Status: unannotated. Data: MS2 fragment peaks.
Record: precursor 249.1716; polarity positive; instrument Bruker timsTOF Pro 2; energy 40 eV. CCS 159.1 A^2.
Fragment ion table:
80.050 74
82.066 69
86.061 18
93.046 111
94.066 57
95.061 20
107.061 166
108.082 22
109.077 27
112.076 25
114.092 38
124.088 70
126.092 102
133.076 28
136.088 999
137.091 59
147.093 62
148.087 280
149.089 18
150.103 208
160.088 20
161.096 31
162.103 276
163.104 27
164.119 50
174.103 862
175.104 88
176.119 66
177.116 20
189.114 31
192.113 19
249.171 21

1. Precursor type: [M+H]+
2. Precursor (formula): C13H21N4O+
3. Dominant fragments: 174.103 C10H12N3+; 162.103 C9H12N3+; 150.103 C8H12N3+; 148.087 C8H10N3+; 136.088 C7H10N3+; 126.092 C7H12NO+; 107.061 C6H7N2+; 93.046 C5H5N2+
4. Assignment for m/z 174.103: C10H12N3+
5. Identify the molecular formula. C13H20N4O
6. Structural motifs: tertiary amine, aniline nitrogen, morpholine, pyrrolidine, pyrimidine
7. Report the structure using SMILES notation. Cc1cnc(N2CC3OCCN(C)C3C2)nc1C
